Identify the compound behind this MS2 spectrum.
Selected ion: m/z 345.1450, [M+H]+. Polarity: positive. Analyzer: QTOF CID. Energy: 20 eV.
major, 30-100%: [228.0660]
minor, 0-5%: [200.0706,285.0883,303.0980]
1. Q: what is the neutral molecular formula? C18H20N2O5
2. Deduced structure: Cc1ccc(C(=O)NCC(=O)OC(C)C)cc1NC(=O)c1ccco1
